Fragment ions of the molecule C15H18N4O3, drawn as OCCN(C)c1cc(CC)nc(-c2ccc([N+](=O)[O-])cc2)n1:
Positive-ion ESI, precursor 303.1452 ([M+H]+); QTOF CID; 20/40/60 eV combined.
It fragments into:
303.146 100 C15H19N4O3+
257.154 71 C15H19N3O+
211.111 12
183.092 8 C12H11N2+
226.134 6 C14H16N3+
